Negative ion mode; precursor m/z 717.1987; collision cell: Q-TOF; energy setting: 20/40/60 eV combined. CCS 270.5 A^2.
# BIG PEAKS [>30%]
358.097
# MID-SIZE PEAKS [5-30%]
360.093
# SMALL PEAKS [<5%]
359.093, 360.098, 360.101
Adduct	[2M-H]-
Formula	C18H18ClN3O3
